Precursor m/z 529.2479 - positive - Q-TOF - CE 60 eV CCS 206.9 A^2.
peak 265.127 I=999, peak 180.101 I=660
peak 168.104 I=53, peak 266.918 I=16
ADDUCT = [2M+H]+
NEUTRAL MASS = 264.1198
FORMULA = C10H15F3N4O
FRAGMENTS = 265.127 C10H16F3N4O+
